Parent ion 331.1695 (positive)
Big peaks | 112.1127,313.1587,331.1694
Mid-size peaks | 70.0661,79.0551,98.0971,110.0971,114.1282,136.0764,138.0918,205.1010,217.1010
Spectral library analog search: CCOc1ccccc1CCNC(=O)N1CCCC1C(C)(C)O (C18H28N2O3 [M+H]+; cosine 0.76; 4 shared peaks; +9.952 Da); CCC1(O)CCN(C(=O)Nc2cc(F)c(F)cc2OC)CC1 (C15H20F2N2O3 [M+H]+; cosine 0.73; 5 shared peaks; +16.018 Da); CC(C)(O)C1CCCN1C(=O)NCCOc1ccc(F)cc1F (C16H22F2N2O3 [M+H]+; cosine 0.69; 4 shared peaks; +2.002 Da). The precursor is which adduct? [M+H]+. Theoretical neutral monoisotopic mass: 330.1613. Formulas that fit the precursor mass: C15H26N2O4S (+2.7 ppm), C11H25F2N4O3P (-3.1 ppm), C11H26N2O9 (-4.9 ppm), C17H27ClO4 (+7.4 ppm); 47 CHNOPSFCl formulas within 10 ppm. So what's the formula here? C15H26N2O4S. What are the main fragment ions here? 313.1587 C15H25N2O3S+, 217.1010 C9H17N2O2S+, 205.1010 C8H17N2O2S+, 138.0918 C8H12NO+, 112.1127 C7H14N+, 110.0971 C7H12N+, 98.0971 C6H12N+, 70.0661 C4H8N+. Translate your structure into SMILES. C(=O)(O)C1CN(S(=O)(=O)N2CCC(CC)CC2)CC1C1CC1. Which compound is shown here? rac-(3R,4R)-4-cyclopropyl-1-[(4-ethylpiperidin-1-yl)sulfonyl]pyrrolidine-3-carboxylic acid. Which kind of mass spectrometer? Bruker timsTOF Pro 2. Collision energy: stepped 20/40/60 eV. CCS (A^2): 173.8.
